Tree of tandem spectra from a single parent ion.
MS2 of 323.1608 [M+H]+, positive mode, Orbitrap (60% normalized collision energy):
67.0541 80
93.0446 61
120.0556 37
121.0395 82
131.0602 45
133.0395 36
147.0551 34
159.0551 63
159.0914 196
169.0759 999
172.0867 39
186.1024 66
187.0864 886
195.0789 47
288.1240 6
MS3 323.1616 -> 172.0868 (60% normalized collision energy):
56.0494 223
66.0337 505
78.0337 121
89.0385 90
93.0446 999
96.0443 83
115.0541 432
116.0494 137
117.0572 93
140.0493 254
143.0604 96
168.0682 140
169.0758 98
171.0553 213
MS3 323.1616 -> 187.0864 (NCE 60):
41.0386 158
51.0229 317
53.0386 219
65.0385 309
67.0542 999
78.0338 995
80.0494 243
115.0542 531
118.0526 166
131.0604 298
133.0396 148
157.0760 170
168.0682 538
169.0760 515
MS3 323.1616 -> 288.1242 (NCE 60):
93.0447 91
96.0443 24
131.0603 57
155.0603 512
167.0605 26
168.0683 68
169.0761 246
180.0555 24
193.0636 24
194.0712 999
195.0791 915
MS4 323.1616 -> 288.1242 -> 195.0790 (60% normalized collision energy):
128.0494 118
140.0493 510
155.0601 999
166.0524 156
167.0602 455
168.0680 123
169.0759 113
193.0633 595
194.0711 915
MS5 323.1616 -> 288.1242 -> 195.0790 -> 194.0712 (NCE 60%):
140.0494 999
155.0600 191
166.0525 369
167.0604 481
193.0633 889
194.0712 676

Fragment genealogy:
C17H19N6O+ -(C7H9N3O)-> C10H10N3+
C17H19N6O+ -(C6H8N4)-> C11H11N2O+
C17H19N6O+ -(H5NO)-> C17H14N5+
Candidate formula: C17H18N6O
Elucidated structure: NC(=O)c1cnccc1N1CCC(c2nnc3ccccn23)CC1
